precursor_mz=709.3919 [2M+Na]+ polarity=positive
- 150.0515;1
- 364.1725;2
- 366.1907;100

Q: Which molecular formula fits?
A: C18H25N5O2
Q: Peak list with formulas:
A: 366.1907 C18H25N5NaO2+
Q: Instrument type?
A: Bruker timsTOF Pro 2
Q: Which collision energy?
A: 40 eV
Q: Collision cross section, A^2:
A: 286.7
